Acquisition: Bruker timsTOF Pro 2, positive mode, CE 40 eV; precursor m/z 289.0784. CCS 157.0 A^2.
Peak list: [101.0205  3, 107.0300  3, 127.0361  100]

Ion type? [M+H]+. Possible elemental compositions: C15H10F2N2O2 (+0.3 ppm), C9H12N4O7 (+1.8 ppm), C8H10F2N8S (-2.1 ppm), C12H11F3N2O3 (-3.7 ppm); 52 CHNOPSFCl formulas within 10 ppm. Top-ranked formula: C15H10F2N2O2. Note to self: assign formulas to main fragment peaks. 127.0361 C7H5F2+. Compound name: 2-{2-[(3,4-difluorophenyl)methoxy]phenyl}-1,3,4-oxadiazole. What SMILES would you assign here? o1cnnc1-c1ccccc1OCc1ccc(F)c(F)c1.
